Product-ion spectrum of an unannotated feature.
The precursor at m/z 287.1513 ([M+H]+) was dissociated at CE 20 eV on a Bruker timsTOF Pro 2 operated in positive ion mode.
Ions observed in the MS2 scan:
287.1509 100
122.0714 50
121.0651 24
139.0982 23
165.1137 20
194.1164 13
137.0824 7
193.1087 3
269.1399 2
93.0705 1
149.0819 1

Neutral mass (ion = [M+H]+): 287.1513 - 1.0073 = 286.1440 Da.
Of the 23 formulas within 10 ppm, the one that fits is C15H18N4O2 (+3.7 ppm, RDBE 9).
Main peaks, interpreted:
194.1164 C11H16NO2+, loss of C4H3N3
193.1087 C9H13N4O+, loss of C6H6O
165.1137 C8H13N4+, loss of C7H6O2
139.0982 C6H11N4+, loss of C9H8O2
137.0824 C6H9N4+, loss of C9H10O2
122.0714 C6H8N3+, loss of C9H11NO2
121.0651 C8H9O+, loss of C7H10N4O
Name: 2-phenoxy-N-{5H,6H,7H,8H-[1,2,4]triazolo[1,5-a]pyridin-8-yl}propanamide; Formula: C15H18N4O2; SMILES: CC(Oc1ccccc1)C(=O)NC1CCCn2ncnc21
